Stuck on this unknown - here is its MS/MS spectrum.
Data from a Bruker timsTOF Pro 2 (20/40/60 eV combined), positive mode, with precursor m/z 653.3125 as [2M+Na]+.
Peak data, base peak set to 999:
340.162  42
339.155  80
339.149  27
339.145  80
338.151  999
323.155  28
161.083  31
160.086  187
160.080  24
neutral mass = 315.1608
precursor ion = C30H36F2N14Na+
fragments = 338.151 C15H18FN7Na+, 161.083 C8H9N4+
formula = C15H18FN7
rdbe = 10
groups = secondary amine, benzene ring, pyrazole, aryl fluoride
smiles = Cc1ccc(F)c(-n2nnnc2CNC(C)Cn2cccn2)c1
